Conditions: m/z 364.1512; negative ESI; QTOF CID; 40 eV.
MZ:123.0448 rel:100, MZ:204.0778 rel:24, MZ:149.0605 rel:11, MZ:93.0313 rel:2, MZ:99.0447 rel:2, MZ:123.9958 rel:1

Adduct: [M+HCOO]-
Neutral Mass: 319.1532
Candidate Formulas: C14H23F2N3OS (0.0 ppm), C16H21N3O4 (-0.7 ppm), C16H27ClFNS (-2.1 ppm), C11H21F4N3O3 (+3.4 ppm), C9H18FN9O3 (+4.2 ppm); 31 CHNOPSFCl formulas within 10 ppm
Formula: C16H21N3O4
Smiles: C1(O)(Cn2cc(COc3cccc(CO)c3)nn2)CCCOC1
